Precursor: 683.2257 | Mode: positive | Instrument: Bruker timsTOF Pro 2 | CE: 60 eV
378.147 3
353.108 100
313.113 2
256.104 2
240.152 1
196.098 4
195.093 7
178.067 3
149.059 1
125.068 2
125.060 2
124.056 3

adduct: [2M+Na]+
formula: C18H16F2N2O2
fragments: 195.093 C10H12FN2O+
smiles: c1cccc(CC(=O)NC2CCN(c3ccccc3F)C2=O)c1F
